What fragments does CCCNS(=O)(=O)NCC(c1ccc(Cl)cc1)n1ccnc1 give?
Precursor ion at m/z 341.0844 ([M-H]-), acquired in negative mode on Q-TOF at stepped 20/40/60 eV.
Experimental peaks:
191.039 ... 100
137.039 ... 92
149.039 ... 37
111.001 ... 22
341.084 ... 9
78.973 ... 9
93.997 ... 5
155.062 ... 5
